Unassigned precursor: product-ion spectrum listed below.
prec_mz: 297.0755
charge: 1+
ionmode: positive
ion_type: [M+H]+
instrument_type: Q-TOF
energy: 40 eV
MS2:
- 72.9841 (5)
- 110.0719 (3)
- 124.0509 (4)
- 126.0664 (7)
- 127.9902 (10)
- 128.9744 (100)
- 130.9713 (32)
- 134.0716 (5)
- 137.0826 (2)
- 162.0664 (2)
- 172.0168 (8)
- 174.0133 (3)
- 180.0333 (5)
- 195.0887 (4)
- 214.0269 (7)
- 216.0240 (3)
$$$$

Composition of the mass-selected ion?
C12H14ClN4O3+
Can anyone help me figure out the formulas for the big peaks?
172.0168 C7H7ClNO2+; 128.9744 C5H2ClO2+; 127.9902 C5H3ClNO+
What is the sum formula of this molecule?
C12H13ClN4O3
What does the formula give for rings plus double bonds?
8
Library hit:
4-(5-chlorofuran-2-carbonyl)-2-(3-methyl-1H-1,2,4-triazol-5-yl)morpholine
Deduced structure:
C1(c2nc(C)n[nH]2)CN(C(=O)c2ccc(Cl)o2)CCO1
